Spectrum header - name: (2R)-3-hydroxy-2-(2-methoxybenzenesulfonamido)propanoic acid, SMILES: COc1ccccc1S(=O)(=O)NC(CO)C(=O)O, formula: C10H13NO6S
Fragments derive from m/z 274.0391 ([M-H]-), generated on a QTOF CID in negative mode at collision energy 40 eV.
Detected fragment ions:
77.0390 100 C6H5-
77.9647 4 NO2S-
77.9766 3
78.9718 6 HNO2S-
92.0508 3
93.0334 20 C6H5O-
105.0340 25 C7H5O-
105.9966 2 C2H4NO2S-
106.0417 13 C7H6O-
107.0368 22
107.0498 55 C7H7O-
108.0214 4
116.0502 14
153.9978 6 C6H4NO2S-
156.0092 2
156.9961 12 C6H5O3S-
171.0129 97 C7H7O3S-
180.0123 72 C8H6NO2S-
186.0224 53 C7H8NO3S-
Ion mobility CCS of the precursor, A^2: 165.2
